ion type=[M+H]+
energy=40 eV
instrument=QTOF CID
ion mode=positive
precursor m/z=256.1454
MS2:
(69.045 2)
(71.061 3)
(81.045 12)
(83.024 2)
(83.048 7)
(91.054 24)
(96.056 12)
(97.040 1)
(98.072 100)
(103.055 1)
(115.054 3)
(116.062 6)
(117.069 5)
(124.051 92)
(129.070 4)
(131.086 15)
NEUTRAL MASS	255.1372
FRAGMENTS	131.086 C10H11+; 124.051 C5H6N3O+; 98.072 C4H8N3+; 96.056 C4H6N3+; 91.054 C7H7+
DIAGNOSTIC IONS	91.054 = benzyl/tropylium
FORMULA	C15H17N3O
SMILES	Cn1nccc1NC(=O)CC1CC1c1ccccc1
